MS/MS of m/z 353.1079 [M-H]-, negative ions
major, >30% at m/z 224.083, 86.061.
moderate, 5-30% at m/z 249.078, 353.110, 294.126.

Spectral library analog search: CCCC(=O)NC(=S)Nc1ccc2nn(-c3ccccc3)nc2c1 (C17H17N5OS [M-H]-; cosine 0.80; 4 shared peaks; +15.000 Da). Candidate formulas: C18H18N4O2S (+0.4 ppm), C14H23FO7S (+0.9 ppm), C8H22ClF2N6O3P (+1.2 ppm), C16H25Cl2FO3 (-3.7 ppm), C11H21ClFN6O2P (+4.4 ppm); 48 CHNOPSFCl formulas within 5 ppm. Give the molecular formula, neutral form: C18H18N4O2S. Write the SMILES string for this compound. Cc1cc(-c2nc3ncccc3o2)ccc1NC(=S)NC(=O)C(C)C. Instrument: Orbitrap ID-X. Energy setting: 20% (normalized).
